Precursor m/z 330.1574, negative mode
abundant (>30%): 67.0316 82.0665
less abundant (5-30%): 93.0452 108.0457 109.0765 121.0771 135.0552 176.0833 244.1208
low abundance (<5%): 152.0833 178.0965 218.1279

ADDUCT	[M-H]-
FORMULA	C16H21N5O3
PRECURSOR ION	C16H20N5O3-
FRAGMENTS	244.1208 C12H14N5O-; 82.0665 C5H8N-; 67.0316 C3H3N2-
SMILES	CCCn1nccc1C(=O)N1CCC(n2cc(C(=O)O)cn2)CC1
INSTRUMENT	Bruker timsTOF Pro 2
COLLISION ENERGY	40 eV
CCS	194.6
